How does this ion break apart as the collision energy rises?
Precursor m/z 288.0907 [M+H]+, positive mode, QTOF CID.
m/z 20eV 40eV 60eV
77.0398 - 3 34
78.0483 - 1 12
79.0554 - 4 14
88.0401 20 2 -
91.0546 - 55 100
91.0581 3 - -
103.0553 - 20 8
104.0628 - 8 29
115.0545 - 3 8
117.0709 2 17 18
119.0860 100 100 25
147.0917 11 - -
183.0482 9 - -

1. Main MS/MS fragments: 119.0860 C9H11+; 117.0709 C9H9+; 104.0628 C8H8+; 103.0553 C8H7+; 88.0401 C3H6NO2+; 77.0398 C6H5+
2. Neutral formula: C12H17NO5S
3. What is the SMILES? Cc1cc(C)c(S(=O)(=O)NCC(O)C(=O)O)c(C)c1
